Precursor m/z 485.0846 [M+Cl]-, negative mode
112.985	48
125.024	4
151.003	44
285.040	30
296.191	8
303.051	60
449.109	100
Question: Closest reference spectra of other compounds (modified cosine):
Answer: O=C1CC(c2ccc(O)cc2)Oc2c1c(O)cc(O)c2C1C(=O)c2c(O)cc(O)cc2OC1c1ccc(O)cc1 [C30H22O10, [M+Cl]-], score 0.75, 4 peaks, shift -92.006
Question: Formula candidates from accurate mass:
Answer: C21H22O11 (-2.3 ppm), C19H15FN10OS (+3.8 ppm), C11H22F3N8O4PS (-5.0 ppm); 167 CHNOPSFCl formulas within 5 ppm
Question: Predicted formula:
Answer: C21H22O11
Question: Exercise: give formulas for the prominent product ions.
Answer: 449.109 C21H21O11-, 303.051 C15H11O7-, 285.040 C15H9O6-, 151.003 C7H3O4-, 125.024 C6H5O3-
Question: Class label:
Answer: Flavonoid glycosides
Question: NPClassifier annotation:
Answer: Shikimates and Phenylpropanoids; Flavonoids; Dihydroflavonols
Question: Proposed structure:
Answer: Oc1cc(C2Oc3cc(O)cc(O)c3C(=O)C2OC2OC(C)C(O)C(O)C2O)ccc1O
Question: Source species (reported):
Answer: Smilax glabra, Vitis vinifera and others
Question: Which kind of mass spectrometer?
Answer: Orbitrap ID-X
Question: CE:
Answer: 20% (normalized)
